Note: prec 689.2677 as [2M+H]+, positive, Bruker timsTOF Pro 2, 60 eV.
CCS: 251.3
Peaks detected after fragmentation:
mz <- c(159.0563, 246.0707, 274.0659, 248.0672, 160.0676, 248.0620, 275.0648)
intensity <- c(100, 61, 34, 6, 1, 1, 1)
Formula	C17H20N4O2S
Groups	amide; thioether; pyridine; pyrrolidine; imidazole
Name	3-{7-methylimidazo[1,2-a]pyridine-2-carbonyl}-4-(pyrrolidine-1-carbonyl)-1,3-thiazolidine
Smiles	Cc1ccn2cc(C(=O)N3CSCC3C(=O)N3CCCC3)nc2c1
